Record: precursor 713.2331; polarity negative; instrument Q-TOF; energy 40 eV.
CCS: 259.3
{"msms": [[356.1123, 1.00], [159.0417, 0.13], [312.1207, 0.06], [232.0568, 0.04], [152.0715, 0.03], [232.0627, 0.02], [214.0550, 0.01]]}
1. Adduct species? [2M-H]-
2. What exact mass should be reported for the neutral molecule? 357.1188
3. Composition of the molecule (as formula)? C17H18F3NO4
4. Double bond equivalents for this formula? 8
5. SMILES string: O=C(O)CN(Cc1ccc(C(F)(F)F)cc1)C(=O)C1CC2CCC1O2
